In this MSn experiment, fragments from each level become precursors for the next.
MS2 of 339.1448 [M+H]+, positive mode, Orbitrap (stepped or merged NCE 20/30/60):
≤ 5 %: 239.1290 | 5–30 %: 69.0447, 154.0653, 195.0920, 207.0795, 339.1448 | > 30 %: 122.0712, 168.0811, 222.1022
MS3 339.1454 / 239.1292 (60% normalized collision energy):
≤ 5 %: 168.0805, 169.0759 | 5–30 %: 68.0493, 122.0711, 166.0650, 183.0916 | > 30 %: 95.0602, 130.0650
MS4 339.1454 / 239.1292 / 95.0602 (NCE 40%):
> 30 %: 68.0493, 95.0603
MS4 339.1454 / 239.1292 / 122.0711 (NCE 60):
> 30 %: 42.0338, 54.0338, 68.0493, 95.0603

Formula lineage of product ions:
C18H19N4O3+, minus C4H4O3 gives C14H15N4+, minus C9H8N2 gives C5H7N2+
C18H19N4O3+, minus C4H4O3 gives C14H15N4+, minus C8H7N gives C6H8N3+
formula	C18H18N4O3
smiles	O=C(O)CCC(=O)N1CCc2[nH]cnc2C1c1cccc2[nH]ccc12
